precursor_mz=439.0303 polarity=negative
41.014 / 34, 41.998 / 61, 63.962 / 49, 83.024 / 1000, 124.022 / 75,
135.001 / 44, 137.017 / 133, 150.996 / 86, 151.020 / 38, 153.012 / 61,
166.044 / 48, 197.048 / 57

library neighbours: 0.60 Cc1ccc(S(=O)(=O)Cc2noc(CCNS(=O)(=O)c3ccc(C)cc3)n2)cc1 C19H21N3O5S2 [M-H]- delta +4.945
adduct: [M-H]-
formula: C17H17ClN4O4S2
smiles: Cc1nc(-c2cc(S(=O)(=O)NCC(=O)NCc3ccccc3Cl)c(C)s2)no1
name: N-[(2-CHLOROPHENYL)METHYL]-2-[2-METHYL-5-(5-METHYL-1,2,4-OXADIAZOL-3-YL)THIOPHENE-3-SULFONAMIDO]ACETAMIDE
instrument: Orbitrap ID-X
collision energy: 60% (normalized)
